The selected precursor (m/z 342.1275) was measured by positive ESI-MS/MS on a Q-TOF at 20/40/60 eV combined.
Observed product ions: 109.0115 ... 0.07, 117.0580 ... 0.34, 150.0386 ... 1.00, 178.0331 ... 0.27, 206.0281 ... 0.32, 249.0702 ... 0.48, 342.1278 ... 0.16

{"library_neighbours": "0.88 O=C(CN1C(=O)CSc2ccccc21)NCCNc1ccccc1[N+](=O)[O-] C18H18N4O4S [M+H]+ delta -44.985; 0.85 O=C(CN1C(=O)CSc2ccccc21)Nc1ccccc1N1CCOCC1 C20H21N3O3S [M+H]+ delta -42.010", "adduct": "[M+H]+", "candidate_formulas": "C18H19N3O2S (+1.2 ppm), C17H21ClFNO3 (+2.4 ppm), C17H24ClNO2S (-4.1 ppm), C11H16FN9OS (+5.8 ppm), C11H24N3O5PS (+8.2 ppm); 62 CHNOPSFCl formulas within 10 ppm", "formula": "C18H19N3O2S", "precursor_ion": "C18H20N3O2S+", "fragments": "249.0702 C12H13N2O2S+; 206.0281 C10H8NO2S+; 178.0331 C9H8NOS+; 150.0386 C8H8NS+; 117.0580 C8H7N+", "rdbe": "11", "name": "2-(3-oxo-3,4-dihydro-2H-1,4-benzothiazin-4-yl)-N-[2-(phenylamino)ethyl]acetamide", "smiles": "N(CCNc1ccccc1)C(=O)CN1C(=O)CSc2ccccc21"}
